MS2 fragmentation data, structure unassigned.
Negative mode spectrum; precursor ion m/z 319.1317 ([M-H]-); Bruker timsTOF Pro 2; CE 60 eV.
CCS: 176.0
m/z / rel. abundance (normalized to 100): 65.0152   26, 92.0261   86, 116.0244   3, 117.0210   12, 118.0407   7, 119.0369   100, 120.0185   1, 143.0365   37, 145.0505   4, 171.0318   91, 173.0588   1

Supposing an [M-H]- ion, M works out to 319.1317 + 1.0073 = 320.1390 Da.
A 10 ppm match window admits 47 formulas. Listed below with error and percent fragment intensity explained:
C17H16N6O +1.3 ppm, 100%
C13H21FN2O6 +1.9 ppm, 100%
C14H17FN6O2 -2.3 ppm, 100%
C15H21N4O2P -3.9 ppm, 100%
C16H20N2O5 +5.5 ppm, 100%
Both C17H16N6O and C16H20N2O5 account for the product ions equally. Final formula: C17H16N6O (+1.3 ppm, RDBE 13).
Explained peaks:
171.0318 C8H3N4O-, loss of C9H12N2
145.0505 C7H5N4-, loss of C10H10N2O
143.0365 C7H3N4-, loss of C10H12N2O
119.0369 C5H3N4-, loss of C12H12N2O
118.0407 C6H4N3-, loss of C11H11N3O
117.0210 C5HN4-, loss of C12H14N2O
92.0261 C4H2N3-, loss of C13H13N3O
Hence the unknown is N#Cc1cnc(NC2CC(=O)N(C3CC3)C2c2cccnc2)cn1, corresponding to C17H16N6O.
